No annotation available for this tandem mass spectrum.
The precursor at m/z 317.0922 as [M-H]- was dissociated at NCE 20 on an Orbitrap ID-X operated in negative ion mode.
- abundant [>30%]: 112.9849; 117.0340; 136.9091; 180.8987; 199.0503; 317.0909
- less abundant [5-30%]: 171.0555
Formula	C19H14N2O3
Groups	amide; benzene ring; pyridine; furan
Smiles	O=C(NCc1cncc(-c2ccoc2)c1)c1cc2ccccc2o1
